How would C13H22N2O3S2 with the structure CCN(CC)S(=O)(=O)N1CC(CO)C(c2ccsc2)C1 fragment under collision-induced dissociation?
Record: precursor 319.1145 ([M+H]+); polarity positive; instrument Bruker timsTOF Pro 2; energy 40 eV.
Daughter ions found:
72.081 6
79.054 4
97.011 15
108.012 8
115.055 5
123.027 100
136.043 27
164.053 4
CCS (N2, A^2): 168.0
